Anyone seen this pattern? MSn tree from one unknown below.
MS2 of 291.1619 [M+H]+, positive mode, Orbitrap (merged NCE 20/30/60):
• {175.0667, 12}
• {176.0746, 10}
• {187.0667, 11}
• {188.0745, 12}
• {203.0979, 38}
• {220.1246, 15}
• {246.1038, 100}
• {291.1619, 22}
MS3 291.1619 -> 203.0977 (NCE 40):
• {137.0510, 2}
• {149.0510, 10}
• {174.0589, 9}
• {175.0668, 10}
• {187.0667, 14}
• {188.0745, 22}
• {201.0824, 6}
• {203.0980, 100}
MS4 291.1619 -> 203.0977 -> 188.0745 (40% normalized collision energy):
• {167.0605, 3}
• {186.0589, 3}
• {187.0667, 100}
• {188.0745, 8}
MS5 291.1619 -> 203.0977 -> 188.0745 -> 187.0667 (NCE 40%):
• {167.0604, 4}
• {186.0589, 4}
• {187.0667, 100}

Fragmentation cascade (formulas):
C15H20FN4O+ -(C3H8N2O)-> C12H12FN2+ -(CH3)-> C11H9FN2+ -(H)-> C11H8FN2+
What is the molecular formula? C15H19FN4O
Output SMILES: CCNC(=O)N1CCC(c2nc3c(F)cccc3[nH]2)CC1
